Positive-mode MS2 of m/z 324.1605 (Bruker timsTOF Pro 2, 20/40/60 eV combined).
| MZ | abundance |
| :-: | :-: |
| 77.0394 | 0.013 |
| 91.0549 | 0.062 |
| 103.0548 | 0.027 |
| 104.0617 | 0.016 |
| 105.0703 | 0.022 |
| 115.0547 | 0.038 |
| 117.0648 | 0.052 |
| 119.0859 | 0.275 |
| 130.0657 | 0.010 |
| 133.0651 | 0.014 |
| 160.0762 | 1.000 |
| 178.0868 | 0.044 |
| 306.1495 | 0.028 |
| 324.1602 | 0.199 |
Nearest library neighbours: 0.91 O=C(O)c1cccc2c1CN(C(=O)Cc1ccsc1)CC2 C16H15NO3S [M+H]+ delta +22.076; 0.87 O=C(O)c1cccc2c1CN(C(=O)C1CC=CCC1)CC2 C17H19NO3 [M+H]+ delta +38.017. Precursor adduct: [M+H]+. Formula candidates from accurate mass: C14H27Cl2N3O (+0.3 ppm), C20H21NO3 (+3.3 ppm), C12H22F5NO3 (+3.8 ppm), C10H19F6N5 (-3.8 ppm), C11H26N5O2PS (-3.9 ppm); 31 CHNOPSFCl formulas within 10 ppm. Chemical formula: C20H21NO3. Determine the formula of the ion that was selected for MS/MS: C20H22NO3+. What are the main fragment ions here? 178.0868 C10H12NO2+; 160.0762 C10H10NO+; 119.0859 C9H11+; 115.0547 C9H7+; 91.0549 C7H7+. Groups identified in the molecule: carboxylic acid, amide, benzene ring. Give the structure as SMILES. Cc1ccc(CC(=O)N2CCc3cccc(C(=O)O)c3C2)cc1C.
